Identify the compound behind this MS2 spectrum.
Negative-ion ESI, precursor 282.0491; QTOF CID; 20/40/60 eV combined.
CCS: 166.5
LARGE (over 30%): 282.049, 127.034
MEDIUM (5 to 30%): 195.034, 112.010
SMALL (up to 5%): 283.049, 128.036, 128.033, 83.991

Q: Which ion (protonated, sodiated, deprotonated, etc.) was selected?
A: [M-H]-
Q: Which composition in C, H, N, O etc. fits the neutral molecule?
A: C10H13N5OS2
Q: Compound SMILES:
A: CCc1nnc(NC(=O)N(C)Cc2cscn2)s1
